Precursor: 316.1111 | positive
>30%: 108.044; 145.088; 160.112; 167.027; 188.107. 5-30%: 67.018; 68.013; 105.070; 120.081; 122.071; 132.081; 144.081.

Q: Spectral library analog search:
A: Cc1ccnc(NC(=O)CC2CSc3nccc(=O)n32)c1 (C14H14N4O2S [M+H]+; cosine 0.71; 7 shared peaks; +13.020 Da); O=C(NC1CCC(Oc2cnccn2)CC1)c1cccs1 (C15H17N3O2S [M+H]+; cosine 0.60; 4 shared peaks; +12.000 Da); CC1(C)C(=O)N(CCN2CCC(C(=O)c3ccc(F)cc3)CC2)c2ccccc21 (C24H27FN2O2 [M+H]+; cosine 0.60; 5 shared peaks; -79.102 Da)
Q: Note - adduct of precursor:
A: [M+H]+
Q: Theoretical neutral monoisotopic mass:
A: 315.1041
Q: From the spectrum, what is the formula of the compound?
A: C16H17N3O2S
Q: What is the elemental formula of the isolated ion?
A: C16H18N3O2S+
Q: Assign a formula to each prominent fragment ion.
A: 188.107 C12H14NO+, 160.112 C11H14N+, 145.088 C10H11N+
Q: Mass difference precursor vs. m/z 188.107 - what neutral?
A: C4H4N2OS
Q: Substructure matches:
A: amide; thioether; benzene ring; pyrimidine
Q: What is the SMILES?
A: Cc1cccc(C)c1NC(=O)CC1CSc2nccc(=O)n21
Q: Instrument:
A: Orbitrap ID-X
Q: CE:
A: NCE 60%
